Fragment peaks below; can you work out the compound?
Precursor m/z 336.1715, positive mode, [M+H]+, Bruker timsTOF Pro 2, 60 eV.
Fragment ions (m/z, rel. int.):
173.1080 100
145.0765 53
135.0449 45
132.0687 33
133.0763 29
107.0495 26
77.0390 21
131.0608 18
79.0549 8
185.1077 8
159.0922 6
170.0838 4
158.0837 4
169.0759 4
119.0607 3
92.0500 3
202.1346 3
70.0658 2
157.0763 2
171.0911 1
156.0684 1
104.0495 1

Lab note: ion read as [M+H]+, so M = 336.1715 - 1.0073 = 335.1642 Da.
With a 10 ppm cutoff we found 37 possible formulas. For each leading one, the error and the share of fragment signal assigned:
C17H22FN3O3 -0.9 ppm, 98%
C11H23FN7O2P +2.2 ppm, 93%
C20H21N3O2 +2.5 ppm, 98%
C17H25N3O2S -7.5 ppm, 98%
Tied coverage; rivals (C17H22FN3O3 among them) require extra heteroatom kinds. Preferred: C20H21N3O2, +2.5 ppm, RDBE 12.
Annotated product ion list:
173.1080 C11H13N2+, loss of C9H9NO2
145.0765 C9H9N2+, loss of C11H13NO2
135.0449 C8H7O2+, loss of C12H15N3
133.0763 C8H9N2+, loss of C12H13NO2
132.0687 C8H8N2+, loss of C12H14NO2
131.0608 C8H7N2+, loss of C12H15NO2
107.0495 C7H7O+, loss of C13H15N3O
79.0549 C6H7+, loss of C14H15N3O2
77.0390 C6H5+, loss of C14H17N3O2; phenyl
Substructures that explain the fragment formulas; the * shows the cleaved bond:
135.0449 *C(=O)c1cc(C)ccc1O
133.0763 *C(*)c1nc2ccccc2[nH]1
132.0687 *C(*)c1nc2ccccc2[nH]1
131.0608 *C(*)c1nc2ccccc2[nH]1
The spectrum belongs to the C20H21N3O2 compound Cc1ccc(O)c(C(=O)N2CCCC(c3nc4ccccc4[nH]3)C2)c1.
